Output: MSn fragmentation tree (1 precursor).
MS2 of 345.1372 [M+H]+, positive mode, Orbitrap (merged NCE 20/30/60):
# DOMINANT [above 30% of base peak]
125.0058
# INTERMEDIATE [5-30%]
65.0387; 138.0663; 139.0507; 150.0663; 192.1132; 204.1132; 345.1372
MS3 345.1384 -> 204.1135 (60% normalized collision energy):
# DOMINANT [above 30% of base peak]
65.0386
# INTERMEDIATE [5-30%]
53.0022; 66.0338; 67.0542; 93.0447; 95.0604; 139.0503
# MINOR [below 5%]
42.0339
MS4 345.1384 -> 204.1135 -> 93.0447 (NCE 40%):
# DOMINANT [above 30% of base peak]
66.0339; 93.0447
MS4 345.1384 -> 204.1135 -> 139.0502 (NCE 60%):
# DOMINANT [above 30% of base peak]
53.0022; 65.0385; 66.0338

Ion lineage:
C17H21N4O2S+ -(C6H7NOS)-> C11H14N3O+ -(C6H9NO)-> C5H5N2+
Question: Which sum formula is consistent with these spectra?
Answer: C17H20N4O2S
Question: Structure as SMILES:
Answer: Cc1ccc(C(=O)NC(C)C2CN(C(=O)c3ccc(C)s3)C2)nn1
